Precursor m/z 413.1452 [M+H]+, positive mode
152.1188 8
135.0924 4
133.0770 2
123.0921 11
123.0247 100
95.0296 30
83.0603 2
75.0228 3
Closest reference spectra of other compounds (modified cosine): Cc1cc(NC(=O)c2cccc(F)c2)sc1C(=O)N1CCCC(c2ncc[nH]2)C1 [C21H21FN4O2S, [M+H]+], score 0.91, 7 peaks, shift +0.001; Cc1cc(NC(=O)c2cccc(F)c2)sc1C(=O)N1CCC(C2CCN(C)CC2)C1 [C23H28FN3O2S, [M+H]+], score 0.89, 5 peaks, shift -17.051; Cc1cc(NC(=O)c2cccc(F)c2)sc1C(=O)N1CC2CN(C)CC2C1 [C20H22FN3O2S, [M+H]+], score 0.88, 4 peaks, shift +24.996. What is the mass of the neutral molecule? 412.1369. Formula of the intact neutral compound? C21H21FN4O2S. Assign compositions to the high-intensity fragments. 152.1188 C8H14N3+; 123.0921 C7H11N2+; 123.0247 C7H4FO+; 95.0296 C6H4F+. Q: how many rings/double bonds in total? 13. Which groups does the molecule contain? amide; benzene ring; pyrrolidine; thiophene; imidazole; aryl fluoride. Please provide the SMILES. Cc1cc(NC(=O)c2cccc(F)c2)sc1C(=O)N1CCC(c2nccn2C)C1. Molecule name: 3-fluoro-N-{4-methyl-5-[3-(1-methyl-1H-imidazol-2-yl)pyrrolidine-1-carbonyl]thiophen-2-yl}benzamide. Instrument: Bruker timsTOF Pro 2. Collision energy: 60 eV. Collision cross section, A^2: 204.7.
